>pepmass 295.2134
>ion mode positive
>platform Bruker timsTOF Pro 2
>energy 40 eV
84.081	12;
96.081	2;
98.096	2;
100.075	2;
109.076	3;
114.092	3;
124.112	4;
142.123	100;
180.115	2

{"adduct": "[M+H]+", "candidate_formulas": "C15H26N4O2 (+1.9 ppm), C10H27ClN8 (+4.8 ppm), C12H30N4O2S (-9.6 ppm); 9 CHNOPSFCl formulas within 10 ppm", "formula": "C15H26N4O2", "diagnostic_ions": "100.075 = methylene-morpholinium", "smiles": "Cc1nn(C)c(C)c1NC(=O)C(C)N1CC(C)OC(C)C1"}
